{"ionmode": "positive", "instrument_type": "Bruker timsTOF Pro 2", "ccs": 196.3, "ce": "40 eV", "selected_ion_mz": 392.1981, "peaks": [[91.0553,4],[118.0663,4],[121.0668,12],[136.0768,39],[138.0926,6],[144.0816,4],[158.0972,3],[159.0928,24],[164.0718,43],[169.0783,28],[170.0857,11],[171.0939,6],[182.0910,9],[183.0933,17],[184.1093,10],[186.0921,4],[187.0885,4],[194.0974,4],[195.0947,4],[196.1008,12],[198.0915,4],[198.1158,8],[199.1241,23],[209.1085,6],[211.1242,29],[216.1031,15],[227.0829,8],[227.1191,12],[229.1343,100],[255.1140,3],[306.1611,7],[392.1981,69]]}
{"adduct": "[M+H]+", "neutral_mass": "391.1896", "formula": "C23H25N3O3", "precursor_ion": "C23H26N3O3+", "name": "(2S,3S)-N-(3-hydroxy-2,4-dimethylphenyl)-2-[1-(2-methylphenyl)-1H-pyrazol-5-yl]oxolane-3-carboxamide", "smiles": "Cc1ccccc1-n1nccc1C1OCCC1C(=O)Nc1ccc(C)c(O)c1C"}
